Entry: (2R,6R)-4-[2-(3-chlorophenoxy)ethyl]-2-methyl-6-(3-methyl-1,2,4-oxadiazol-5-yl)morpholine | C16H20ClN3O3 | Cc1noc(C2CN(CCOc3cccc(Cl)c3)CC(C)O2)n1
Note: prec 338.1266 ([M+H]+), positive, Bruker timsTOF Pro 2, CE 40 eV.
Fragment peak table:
intense (over 30%): 98.0967 [C6H12N+]	126.0921 [C7H12NO+]	155.0268 [C8H8ClO+]	184.0535 [C9H11ClNO+]	224.0847 [C12H15ClNO+]	226.1004 [C12H17ClNO+]	254.0952 [C13H17ClNO2+] | moderate (5 to 30%): 82.0660 [C5H8N+]	83.0247 [C3H3N2O+]	84.0812 [C5H10N+]	91.0550 [C7H7+]	96.0810 [C6H10N+]	99.0685 [C5H9NO+]	119.0498 [C8H7O+]	120.0576	127.0317 [C7H8Cl+]	141.0111 [C7H6ClO+]	198.0691 [C10H13ClNO+]	210.1244 [C10H16N3O2+]	212.0840 [C11H15ClNO+]
CCS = 186.0
